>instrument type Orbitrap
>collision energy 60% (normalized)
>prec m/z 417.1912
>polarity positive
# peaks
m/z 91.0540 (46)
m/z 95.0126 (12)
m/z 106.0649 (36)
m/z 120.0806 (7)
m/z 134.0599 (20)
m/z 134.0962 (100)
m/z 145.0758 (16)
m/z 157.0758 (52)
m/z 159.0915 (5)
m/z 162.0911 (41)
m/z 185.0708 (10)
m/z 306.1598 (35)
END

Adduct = [M+H]+
Formula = C24H24N4O3
Rdbe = 15
Smiles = CCN(C(=O)Cn1c(C(C)NC(=O)c2ccco2)nc2ccccc21)c1ccccc1
